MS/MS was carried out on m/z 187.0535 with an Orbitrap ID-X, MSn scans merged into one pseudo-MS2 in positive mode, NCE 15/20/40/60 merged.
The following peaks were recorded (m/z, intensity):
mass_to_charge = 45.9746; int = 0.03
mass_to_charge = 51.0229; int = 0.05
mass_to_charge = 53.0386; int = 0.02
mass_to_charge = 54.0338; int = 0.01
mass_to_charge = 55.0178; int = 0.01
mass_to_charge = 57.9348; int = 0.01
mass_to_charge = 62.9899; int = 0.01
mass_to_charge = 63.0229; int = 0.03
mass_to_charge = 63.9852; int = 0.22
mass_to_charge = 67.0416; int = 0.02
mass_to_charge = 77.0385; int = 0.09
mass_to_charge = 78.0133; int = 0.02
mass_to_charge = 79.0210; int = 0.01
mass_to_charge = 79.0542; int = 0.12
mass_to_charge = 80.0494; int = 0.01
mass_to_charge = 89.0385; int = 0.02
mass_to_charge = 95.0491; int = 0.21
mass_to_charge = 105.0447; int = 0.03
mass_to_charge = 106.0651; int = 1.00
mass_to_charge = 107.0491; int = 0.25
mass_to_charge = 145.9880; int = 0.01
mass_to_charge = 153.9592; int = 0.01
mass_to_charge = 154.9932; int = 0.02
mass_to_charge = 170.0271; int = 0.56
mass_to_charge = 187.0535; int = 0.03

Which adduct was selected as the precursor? [M+H]+
What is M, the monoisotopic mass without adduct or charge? 186.0463
Proposed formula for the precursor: C7H11N2O2S+
What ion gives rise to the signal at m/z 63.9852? H2NOS+
Molecular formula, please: C7H10N2O2S
Identify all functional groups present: primary amine, sulfonamide, benzene ring
Output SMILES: NCc1ccc(S(N)(=O)=O)cc1
State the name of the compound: mafenide
